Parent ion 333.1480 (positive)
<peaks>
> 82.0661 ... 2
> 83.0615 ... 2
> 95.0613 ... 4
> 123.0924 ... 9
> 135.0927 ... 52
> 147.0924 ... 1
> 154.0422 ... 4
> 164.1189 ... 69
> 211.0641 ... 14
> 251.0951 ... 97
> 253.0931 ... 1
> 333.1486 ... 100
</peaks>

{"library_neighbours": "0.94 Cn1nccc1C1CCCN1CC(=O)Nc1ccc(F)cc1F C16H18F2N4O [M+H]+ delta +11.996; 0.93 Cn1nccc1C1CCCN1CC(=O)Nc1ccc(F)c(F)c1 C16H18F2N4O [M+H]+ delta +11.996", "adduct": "[M+H]+", "neutral_mass": "332.1404", "formula": "C17H21ClN4O", "precursor_ion": "C17H22ClN4O+", "fragments": "251.0951 C13H16ClN2O+, 211.0641 C10H12ClN2O+, 164.1189 C9H14N3+, 154.0422 C8H9ClN+, 123.0924 C7H11N2+, 95.0613 C5H7N2+", "smiles": "Cc1ccc(Cl)cc1NC(=O)CN1CCCC1c1ccnn1C", "instrument": "Bruker timsTOF Pro 2", "collision_energy": "20 eV", "ccs": "176.8"}
